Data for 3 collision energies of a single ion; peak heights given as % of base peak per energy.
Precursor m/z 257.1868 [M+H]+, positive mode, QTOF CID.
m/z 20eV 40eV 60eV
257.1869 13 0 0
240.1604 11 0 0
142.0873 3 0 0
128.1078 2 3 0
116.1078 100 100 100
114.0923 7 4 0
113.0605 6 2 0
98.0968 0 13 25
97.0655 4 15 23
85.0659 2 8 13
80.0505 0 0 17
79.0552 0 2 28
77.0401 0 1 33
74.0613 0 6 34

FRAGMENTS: 240.1604 C13H22NO3+, 116.1078 C6H14NO+, 98.0968 C6H12N+, 97.0655 C6H9O+, 85.0659 C5H9O+, 80.0505 C5H6N+, 79.0552 C6H7+, 77.0401 C6H5+
FORMULA: C13H24N2O3
SMILES: CCC1CN(C(=O)C2(CN)CCOCC2)CCO1
